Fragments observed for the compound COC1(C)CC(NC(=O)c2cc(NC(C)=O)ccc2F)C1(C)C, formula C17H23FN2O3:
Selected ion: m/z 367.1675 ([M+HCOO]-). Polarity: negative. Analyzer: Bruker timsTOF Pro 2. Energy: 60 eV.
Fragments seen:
(82.0300,17) (90.0345,20) (110.0410,80) (132.0457,100) (136.0192,12) (152.0512,58)
